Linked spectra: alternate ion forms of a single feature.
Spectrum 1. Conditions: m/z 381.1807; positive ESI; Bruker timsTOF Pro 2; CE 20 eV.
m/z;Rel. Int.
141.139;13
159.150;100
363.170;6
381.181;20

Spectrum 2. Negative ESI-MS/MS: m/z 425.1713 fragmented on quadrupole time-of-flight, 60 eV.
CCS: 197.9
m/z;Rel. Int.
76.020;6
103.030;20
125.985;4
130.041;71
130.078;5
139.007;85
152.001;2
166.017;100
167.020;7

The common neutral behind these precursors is 380.1734 from 381.1807 as [M+H]+, 380.1731 from 425.1713 as [M+HCOO]-.
So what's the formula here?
C17H25ClN6O2
Annotate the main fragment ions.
from the [M+HCOO]- precursor, 166.017 C7H5ClN3-; 130.041 C7H4N3-; 103.030 C6H3N2-
Proposed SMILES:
CC(C)(O)CN1CCN(C(=O)NCCc2cnc3c(Cl)cnn3c2)CC1
Identify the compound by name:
N-(2-{3-chloropyrazolo[1,5-a]pyrimidin-6-yl}ethyl)-4-(2-hydroxy-2-methylpropyl)piperazine-1-carboxamide
